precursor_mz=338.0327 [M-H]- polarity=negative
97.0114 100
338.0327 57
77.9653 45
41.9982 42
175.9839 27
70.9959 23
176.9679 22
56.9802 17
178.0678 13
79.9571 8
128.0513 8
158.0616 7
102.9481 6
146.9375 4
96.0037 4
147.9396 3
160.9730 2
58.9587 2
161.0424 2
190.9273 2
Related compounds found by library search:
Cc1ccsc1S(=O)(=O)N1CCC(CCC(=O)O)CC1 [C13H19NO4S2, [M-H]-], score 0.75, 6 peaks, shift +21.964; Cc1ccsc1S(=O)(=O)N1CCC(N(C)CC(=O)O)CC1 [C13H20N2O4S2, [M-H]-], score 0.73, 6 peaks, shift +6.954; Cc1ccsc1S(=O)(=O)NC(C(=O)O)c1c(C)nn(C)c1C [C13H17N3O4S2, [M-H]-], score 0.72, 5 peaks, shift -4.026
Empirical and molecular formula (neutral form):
C12H15F2NO4S2
Sum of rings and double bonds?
5
Identify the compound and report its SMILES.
Cc1ccsc1S(=O)(=O)NC(=O)C(F)(F)C1CCOCC1
Which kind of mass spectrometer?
Orbitrap ID-X, MSn scans merged into one pseudo-MS2
Collision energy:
NCE 20/40/45/60 merged
